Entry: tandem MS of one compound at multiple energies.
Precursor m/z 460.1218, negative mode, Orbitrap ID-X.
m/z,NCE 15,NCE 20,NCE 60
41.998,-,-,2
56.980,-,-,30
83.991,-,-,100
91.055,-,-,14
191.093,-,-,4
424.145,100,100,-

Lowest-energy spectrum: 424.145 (C21H22N5O3S-) on top. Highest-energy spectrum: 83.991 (C3H2NS-) on top.
Question: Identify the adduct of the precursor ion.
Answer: [M+Cl]-
Question: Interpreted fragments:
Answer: 424.145 C21H22N5O3S-; 91.055 C7H7-; 83.991 C3H2NS-
Question: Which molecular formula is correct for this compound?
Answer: C21H23N5O3S
Question: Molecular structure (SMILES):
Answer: O=C(c1cncs1)N1CCC(Cc2cn(CCc3ccccc3)nn2)(C(=O)O)CC1
